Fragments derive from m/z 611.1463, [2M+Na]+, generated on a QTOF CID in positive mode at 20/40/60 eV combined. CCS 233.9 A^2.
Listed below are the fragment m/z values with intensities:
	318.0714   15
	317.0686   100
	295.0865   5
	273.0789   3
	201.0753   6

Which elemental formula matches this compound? C12H14N4O3S
